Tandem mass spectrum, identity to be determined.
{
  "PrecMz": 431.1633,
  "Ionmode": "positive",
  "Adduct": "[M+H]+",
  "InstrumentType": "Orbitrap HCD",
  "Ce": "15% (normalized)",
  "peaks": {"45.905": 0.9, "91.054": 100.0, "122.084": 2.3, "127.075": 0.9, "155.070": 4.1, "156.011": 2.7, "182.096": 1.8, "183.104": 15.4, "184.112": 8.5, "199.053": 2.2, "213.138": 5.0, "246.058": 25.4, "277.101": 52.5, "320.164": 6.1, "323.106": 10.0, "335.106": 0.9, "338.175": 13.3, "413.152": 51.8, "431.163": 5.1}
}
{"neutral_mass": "430.1562", "fragments": "413.152 C22H25N2O4S+, 323.106 C15H19N2O4S+, 277.101 C14H17N2O2S+, 246.058 C13H12NO2S+, 91.054 C7H7+", "diagnostic_ions": "91.054 = benzyl/tropylium", "formula": "C22H26N2O5S", "rdbe": "11", "groups": "carboxylic acid, amide, sulfonamide, benzene ring", "smiles": "CN(Cc1ccccc1)S(=O)(=O)c1ccc(NC(=O)C2CCCCC2C(=O)O)cc1"}
